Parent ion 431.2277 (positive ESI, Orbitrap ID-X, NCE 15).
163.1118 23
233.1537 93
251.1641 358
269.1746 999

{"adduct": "[M+H]+", "formula": "C21H34O9", "precursor_ion": "C21H35O9+", "np_class": "Terpenoids; Sesquiterpenoids", "smiles": "CC1=C2CC(O)(C(C)(C)O)C(OC3OC(CO)C(O)C(O)C3O)CC(C)C2CC1=O"}
